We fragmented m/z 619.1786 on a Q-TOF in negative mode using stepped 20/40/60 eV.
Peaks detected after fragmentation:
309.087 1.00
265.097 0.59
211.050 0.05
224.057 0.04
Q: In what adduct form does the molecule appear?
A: [2M-H]-
Q: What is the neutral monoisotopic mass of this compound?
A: 310.0929
Q: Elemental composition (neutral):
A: C15H13F3N2O2
